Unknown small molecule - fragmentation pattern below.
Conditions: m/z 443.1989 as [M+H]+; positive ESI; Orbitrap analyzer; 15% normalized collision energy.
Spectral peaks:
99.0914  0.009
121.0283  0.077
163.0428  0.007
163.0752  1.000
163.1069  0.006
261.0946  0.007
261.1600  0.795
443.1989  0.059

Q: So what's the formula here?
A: C22H24F2N6O2
Q: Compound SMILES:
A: CC(C)Oc1ccc(C(=O)N2CCN(Cc3nnnn3-c3ccc(F)c(F)c3)CC2)cc1
